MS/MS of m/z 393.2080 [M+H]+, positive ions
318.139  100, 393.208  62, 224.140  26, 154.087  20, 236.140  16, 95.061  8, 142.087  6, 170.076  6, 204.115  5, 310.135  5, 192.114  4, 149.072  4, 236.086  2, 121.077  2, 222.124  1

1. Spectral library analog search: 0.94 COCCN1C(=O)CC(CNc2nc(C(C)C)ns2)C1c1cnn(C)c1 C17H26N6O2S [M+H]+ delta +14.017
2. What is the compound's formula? C18H28N6O2S
3. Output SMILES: COCCN1C(=O)CC(CNc2nc(C(C)(C)C)ns2)C1c1cnn(C)c1
4. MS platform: Bruker timsTOF Pro 2
5. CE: 20 eV
6. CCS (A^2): 193.6
